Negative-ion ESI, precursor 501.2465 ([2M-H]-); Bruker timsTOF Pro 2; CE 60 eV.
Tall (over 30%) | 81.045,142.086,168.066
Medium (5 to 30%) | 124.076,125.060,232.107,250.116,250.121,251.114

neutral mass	251.1270
formula	C12H17N3O3
fragments	250.121 C12H16N3O3-; 232.107 C12H14N3O2-; 168.066 C8H10NO3-; 142.086 C7H12NO2-; 125.060 C7H9O2-; 124.076 C7H10NO-; 81.045 C4H5N2-
smiles	O=C(NC1CCC(C(=O)O)CC1)c1cn[nH]c1C
